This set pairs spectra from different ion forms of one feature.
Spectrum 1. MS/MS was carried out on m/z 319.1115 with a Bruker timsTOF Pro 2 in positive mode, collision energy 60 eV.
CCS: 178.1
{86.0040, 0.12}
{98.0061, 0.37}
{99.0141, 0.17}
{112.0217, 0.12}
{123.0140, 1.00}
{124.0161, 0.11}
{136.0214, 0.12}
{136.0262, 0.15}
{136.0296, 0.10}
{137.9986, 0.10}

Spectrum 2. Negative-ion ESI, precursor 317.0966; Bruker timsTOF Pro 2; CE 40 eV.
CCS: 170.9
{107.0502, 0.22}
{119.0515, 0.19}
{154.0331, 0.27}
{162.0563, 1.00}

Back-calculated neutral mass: 318.1042 from 319.1115 as [M+H]+, 318.1039 from 317.0966 as [M-H]-.
formula	C16H18N2O3S
fragments	from the [M+H]+ precursor, 136.0214 C7H6NS+; 123.0140 C6H5NS+; 112.0217 C5H6NS+; 99.0141 C4H5NS+; 98.0061 C4H4NS+
smiles	O=C(NCCc1cccc(O)c1)c1cnc(C2CCCO2)s1
